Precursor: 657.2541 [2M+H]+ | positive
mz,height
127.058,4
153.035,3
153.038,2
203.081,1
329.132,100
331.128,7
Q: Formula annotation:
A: C18H20N2O2S
Q: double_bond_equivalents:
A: 10
Q: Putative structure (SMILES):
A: CCc1sc(C(=O)Nc2ccc3c(c2)CCN3C(C)=O)cc1C
Q: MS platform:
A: Bruker timsTOF Pro 2
Q: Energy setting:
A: 40 eV
Q: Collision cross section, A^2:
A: 267.2
